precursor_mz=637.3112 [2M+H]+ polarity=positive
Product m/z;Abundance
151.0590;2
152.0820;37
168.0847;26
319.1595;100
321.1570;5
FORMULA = C16H22N4OS
GROUPS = urea, thiophene, pyrazole
SMILES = CCc1nn(C)cc1NC(=O)N1CCc2sccc2C1CC
NAME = 4-ethyl-N-(3-ethyl-1-methyl-1H-pyrazol-4-yl)-4H,5H,6H,7H-thieno[3,2-c]pyridine-5-carboxamide
INSTRUMENT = Bruker timsTOF Pro 2
COLLISION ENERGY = 40 eV
CCS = 258.2
